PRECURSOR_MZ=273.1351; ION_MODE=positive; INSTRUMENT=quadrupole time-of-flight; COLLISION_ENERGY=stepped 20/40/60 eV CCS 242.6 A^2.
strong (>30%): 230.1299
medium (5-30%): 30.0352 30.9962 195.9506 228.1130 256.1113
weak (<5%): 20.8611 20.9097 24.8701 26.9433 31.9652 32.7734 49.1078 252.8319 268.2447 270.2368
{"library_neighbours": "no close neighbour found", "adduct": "[M+H]+", "candidate_formulas": "C14H16N4O2 (+1.8 ppm), C13H21ClN2O2 (-4.9 ppm), C9H17ClN8 (+5.0 ppm), C9H22FN2O4P (-8.4 ppm); 20 CHNOPSFCl formulas within 10 ppm", "formula": "C14H16N4O2", "fragments": "256.1113 C14H14N3O2+, 230.1299 C13H16N3O+", "neutral_losses": "H3N (ammonia) to 256.1113; CHNO (isocyanic acid) to 230.1299", "rdbe": "9", "smiles": "c1cc(NC(N)=O)ccc1-c1noc(C(C)C2CC2)n1"}
